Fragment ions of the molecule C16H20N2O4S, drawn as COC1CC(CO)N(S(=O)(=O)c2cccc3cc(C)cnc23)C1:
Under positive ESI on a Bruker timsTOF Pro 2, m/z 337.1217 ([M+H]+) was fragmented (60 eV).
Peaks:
# s (over 30%)
115.0547, 142.0659 [C10H8N+]
# m (5 to 30%)
140.0503 [C10H6N+], 141.0575, 162.0381 [C9H8NS+]
# w (up to 5%)
89.0393, 190.0329 [C10H8NOS+], 130.0656 [C9H8N+]
CCS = 169.9
